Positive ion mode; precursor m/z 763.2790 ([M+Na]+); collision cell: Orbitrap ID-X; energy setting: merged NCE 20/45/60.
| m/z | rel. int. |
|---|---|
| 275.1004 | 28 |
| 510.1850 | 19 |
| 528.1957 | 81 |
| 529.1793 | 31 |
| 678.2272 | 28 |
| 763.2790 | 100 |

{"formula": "C37H48N4O8S2", "precursor_ion": "C37H48N4NaO8S2+", "fragments": "678.2272 C33H41N3NaO7S2+, 528.1957 C25H35N3NaO4S2+, 275.1004 C12H16N2NaO4+", "class": "Organic acids and derivatives > Carboxylic acids and derivatives > Amino acids, peptides, and analogues", "groups": "carboxylic acid; amide; phenol; aniline nitrogen; sulfonamide; thioether; benzene ring", "smiles": "CCCCC1(CCCC)CN(c2ccccc2)c2cc(SC)c(OCC(=O)NC(C(=O)NC(CC)C(=O)O)c3ccc(O)cc3)cc2S(=O)(=O)N1", "name": "Odevixibat"}
